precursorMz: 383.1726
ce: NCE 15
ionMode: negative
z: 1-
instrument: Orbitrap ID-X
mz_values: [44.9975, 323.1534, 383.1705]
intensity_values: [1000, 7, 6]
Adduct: [M+HCOO]-
Formula: C19H22N4O2
Smiles: CN1CCN(C(=O)c2ccc(CNC(N)=O)cc2)Cc2ccccc21
